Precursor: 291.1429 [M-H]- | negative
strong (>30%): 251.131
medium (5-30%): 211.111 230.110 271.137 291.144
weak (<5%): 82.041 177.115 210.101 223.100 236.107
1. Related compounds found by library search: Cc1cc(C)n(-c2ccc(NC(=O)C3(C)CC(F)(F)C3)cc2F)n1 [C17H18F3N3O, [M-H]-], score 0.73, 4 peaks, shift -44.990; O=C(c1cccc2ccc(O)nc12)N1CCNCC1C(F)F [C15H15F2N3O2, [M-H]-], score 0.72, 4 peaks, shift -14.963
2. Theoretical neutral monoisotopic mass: 292.1500
3. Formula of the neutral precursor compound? C15H18F2N4
4. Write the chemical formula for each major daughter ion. 271.137 C15H16FN4-; 251.131 C15H15N4-; 230.110 C13H13FN3-
5. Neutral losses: FH (hydrogen fluoride) to 271.137
6. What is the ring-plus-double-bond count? 8
7. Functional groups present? tertiary amine; benzene ring; piperidine; aryl fluoride
8. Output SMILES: Cc1nc(C2CCCCN2Cc2cccc(F)c2F)n[nH]1
9. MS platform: Bruker timsTOF Pro 2
10. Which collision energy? 20 eV
11. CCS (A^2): 169.2
